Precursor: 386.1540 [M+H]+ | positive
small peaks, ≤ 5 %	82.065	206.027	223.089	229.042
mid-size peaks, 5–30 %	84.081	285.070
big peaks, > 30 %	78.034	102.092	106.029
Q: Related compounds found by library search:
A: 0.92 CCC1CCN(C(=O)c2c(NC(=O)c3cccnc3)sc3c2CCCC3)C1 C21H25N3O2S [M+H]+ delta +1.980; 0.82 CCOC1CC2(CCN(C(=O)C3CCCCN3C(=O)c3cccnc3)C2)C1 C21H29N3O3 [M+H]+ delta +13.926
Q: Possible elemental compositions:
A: C28H19NO (+0.2 ppm), C12H22ClF6N5 (-0.2 ppm), C20H23N3O3S (+1.8 ppm); 104 CHNOPSFCl formulas within 10 ppm
Q: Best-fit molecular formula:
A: C20H23N3O3S
Q: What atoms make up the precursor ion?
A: C20H24N3O3S+
Q: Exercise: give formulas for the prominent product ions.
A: 106.029 C6H4NO+; 102.092 C5H12NO+; 78.034 C5H4N+
Q: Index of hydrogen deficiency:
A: 11
Q: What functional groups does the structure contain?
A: amide, alcohol, pyridine, pyrrolidine, thiophene
Q: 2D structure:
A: c12sc(NC(=O)c3cccnc3)c(C(=O)N3CCC(CO)C3)c1CCCC2
Q: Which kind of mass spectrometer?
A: Bruker timsTOF Pro 2
Q: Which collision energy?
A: 60 eV
Q: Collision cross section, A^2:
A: 194.5
